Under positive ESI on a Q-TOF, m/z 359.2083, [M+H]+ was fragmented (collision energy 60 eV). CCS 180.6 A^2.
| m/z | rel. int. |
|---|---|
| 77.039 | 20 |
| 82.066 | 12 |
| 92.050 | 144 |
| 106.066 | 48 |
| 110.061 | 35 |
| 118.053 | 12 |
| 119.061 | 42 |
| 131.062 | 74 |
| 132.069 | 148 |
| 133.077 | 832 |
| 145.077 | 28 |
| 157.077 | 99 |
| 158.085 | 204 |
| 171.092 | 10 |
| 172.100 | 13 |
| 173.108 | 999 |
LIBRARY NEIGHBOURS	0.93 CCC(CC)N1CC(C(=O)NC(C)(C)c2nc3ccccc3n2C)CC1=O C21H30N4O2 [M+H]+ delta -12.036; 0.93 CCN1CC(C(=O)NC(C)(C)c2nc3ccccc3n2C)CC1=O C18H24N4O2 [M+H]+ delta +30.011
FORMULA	C19H26N4O3
SMILES	COCCN1CC(C(=O)NC(C)(C)c2nc3ccccc3n2C)CC1=O
